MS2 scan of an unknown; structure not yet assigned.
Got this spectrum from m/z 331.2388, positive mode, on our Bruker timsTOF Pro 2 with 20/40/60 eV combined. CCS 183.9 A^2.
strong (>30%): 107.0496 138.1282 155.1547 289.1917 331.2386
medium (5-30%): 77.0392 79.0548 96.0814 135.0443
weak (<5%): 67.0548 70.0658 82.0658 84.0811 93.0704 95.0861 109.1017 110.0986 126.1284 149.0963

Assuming [M+H]+, subtracting the adduct gives 331.2388 - 1.0073 = 330.2315 Da for the neutral.
A 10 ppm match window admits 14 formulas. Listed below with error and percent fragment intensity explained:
C13H30N8S +0.3 ppm, 79%
C20H30N2O2 +2.4 ppm, 99%
C15H31ClN6 +5.0 ppm, 96%
C13H27FN8O +7.1 ppm, 97%
Fragment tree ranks C20H30N2O2 first (+2.4 ppm, RDBE 7).
Fragment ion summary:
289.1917 C17H25N2O2+, loss of propene (C3H6)
155.1547 C9H19N2+, loss of C11H12O2
138.1282 C9H16N+, loss of C11H15NO2
107.0496 C7H7O+, loss of C13H24N2O
77.0392 C6H5+, loss of C14H26N2O2; phenyl
Answer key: 1-{3-methyl-2,8-diazaspiro[4.5]decan-2-yl}-2-[2-(propan-2-yloxy)phenyl]ethan-1-one (C20H30N2O2); SMILES CC(C)Oc1ccccc1CC(=O)N1CC2(CCNCC2)CC1C
